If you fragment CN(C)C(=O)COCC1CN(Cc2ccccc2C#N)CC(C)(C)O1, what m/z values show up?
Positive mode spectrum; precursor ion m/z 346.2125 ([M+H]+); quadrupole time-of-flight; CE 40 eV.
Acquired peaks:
m/z, Abund
229.098, 0.089
201.103, 0.124
199.124, 0.140
173.108, 0.307
171.093, 0.719
169.077, 0.083
159.093, 0.084
146.082, 0.390
145.077, 0.135
144.081, 0.085
126.092, 0.254
116.050, 1.000
109.089, 0.137
104.071, 0.288
86.061, 0.195
84.082, 0.236
CCS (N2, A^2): 180.8
